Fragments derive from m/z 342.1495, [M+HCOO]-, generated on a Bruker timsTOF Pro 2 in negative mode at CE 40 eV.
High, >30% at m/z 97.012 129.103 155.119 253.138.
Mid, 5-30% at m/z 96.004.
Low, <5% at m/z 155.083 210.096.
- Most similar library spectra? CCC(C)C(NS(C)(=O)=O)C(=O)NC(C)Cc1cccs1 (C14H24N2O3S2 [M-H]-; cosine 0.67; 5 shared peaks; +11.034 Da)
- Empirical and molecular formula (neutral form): C14H23N3O2S
- What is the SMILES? CCC(C)C(NC(N)=O)C(=O)NC(C)Cc1cccs1
